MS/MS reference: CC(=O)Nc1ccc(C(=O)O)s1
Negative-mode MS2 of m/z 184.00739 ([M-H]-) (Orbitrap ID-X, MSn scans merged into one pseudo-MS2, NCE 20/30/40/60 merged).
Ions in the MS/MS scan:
96.99893  100 [C4H3NS-]
140.01716  84 [C6H6NOS-]
56.98006  37
184.00696  17 [C7H6NO3S-]
98.00673  13 [C4H4NS-]
140.98847  7 [C5H3NO2S-]
52.01900  7
57.97540  6
111.98591  5 [C4H2NOS-]
106.02946  4
